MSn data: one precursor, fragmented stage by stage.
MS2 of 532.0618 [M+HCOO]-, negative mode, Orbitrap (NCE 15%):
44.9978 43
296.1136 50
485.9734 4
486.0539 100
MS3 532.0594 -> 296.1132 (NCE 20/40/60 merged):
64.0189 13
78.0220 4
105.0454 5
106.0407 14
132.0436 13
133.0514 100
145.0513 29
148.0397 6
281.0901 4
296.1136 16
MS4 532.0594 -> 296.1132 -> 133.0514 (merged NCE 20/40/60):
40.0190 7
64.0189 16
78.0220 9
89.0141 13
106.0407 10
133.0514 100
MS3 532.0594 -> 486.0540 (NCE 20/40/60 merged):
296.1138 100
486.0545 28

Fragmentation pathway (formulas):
C23H20Cl2N5O4S- -(CH2O2)-> C22H18Cl2N5O2S-
Formula	C22H19Cl2N5O2S
Smiles	COc1ccc(C(=O)NCCc2nnc3ccc(SCc4ccc(Cl)cc4Cl)nn23)cc1
